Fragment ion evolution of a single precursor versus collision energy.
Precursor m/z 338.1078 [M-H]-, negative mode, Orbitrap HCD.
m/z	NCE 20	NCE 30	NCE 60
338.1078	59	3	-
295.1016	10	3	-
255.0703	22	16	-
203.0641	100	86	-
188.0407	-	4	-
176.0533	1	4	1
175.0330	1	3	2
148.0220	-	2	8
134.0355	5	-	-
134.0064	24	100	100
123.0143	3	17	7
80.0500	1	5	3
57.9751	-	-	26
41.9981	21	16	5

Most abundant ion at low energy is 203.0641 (C11H11N2S-); at high energy it is 134.0064 (C7H4NS-).
fragments: 203.0641 C11H11N2S-, 134.0064 C7H4NS-, 41.9981 CNO-
formula: C17H17N5OS
smiles: Cc1ncc(NC(=O)N(Cc2nc3ccccc3s2)C2CC2)cn1
